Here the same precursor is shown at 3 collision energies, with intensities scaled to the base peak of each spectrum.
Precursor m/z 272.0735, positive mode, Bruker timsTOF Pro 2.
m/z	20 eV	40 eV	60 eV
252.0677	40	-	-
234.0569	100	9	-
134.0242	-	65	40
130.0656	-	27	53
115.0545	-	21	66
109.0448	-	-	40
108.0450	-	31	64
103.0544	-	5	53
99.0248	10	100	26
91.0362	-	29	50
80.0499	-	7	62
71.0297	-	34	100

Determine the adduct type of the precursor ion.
[M+H]+
Annotate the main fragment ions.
252.0677 C12H11FNO4+; 134.0242 C7H4NO2+; 80.0499 C5H6N+; 71.0297 C4H4F+
Candidate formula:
C12H11F2NO4
Tentative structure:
O=C(O)c1cc(NC(=O)C2CC(F)(F)C2)ccc1O
Proposed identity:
5-(3,3-difluorocyclobutaneamido)-2-hydroxybenzoic acid
